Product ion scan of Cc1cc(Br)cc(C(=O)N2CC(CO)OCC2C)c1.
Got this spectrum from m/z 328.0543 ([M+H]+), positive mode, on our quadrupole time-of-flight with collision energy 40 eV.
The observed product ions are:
196.9603 (100), 168.9651 (56), 90.0465 (7)
Ion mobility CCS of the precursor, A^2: 169.0
